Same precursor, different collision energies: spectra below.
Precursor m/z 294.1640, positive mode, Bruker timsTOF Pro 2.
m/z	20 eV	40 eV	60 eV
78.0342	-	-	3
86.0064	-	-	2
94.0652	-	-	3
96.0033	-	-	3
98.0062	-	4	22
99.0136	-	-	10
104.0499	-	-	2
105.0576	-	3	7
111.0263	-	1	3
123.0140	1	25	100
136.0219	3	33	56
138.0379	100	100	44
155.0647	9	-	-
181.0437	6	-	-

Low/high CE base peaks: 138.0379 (C7H8NS+) / 123.0140 (C6H5NS+).
ADDUCT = [M+H]+
FRAGMENTS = 138.0379 C7H8NS+, 136.0219 C7H6NS+, 123.0140 C6H5NS+, 98.0062 C4H4NS+
FORMULA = C15H23N3OS
SMILES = CCCC1(CNC(=O)NC(c2nccs2)C2CC2)CC1
